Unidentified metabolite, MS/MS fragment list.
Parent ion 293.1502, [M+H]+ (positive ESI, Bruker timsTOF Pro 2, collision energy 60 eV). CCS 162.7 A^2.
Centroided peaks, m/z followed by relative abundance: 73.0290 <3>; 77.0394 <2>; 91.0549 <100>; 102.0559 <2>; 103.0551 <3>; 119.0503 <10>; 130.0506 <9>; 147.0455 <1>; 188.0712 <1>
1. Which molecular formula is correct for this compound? C15H20N2O4
2. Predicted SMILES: C(CN(CC(=O)O)C(=O)C1Cc2ccccc2O1)N(C)C
